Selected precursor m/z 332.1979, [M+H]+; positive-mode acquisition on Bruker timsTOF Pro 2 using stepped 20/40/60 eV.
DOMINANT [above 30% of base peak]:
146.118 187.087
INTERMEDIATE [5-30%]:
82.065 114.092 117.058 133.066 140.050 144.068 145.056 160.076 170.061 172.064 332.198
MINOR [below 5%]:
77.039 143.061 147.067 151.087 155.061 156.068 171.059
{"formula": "C18H25N3O3", "rdbe": "8", "smiles": "COCC1CC(OC)CN1Cc1c[nH]nc1-c1ccc(OC)cc1"}
